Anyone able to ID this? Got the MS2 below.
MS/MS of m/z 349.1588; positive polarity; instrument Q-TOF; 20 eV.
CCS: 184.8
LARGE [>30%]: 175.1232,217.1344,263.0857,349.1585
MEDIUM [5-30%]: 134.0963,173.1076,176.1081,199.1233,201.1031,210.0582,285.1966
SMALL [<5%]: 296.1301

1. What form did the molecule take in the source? [M+H]+
2. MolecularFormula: C18H24N2O3S
3. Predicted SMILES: Cc1cccc(N(CCC#N)C(=O)CS(=O)(=O)C2CCCC2)c1C
4. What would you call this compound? N-(2-cyanoethyl)-2-(cyclopentanesulfonyl)-N-(2,3-dimethylphenyl)acetamide
